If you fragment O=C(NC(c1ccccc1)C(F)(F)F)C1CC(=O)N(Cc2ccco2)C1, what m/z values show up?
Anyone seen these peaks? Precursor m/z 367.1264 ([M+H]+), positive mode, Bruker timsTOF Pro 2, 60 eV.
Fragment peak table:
peaks:
  81.034: 62.1
  109.045: 100.0
  139.036: 4.8
  159.042: 54.6
Collision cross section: 184.8
